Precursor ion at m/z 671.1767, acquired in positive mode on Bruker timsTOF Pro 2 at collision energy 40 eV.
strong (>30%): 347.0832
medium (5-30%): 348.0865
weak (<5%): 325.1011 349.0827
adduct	[2M+Na]+
neutral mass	324.0932
formula	C18H16N2O2S
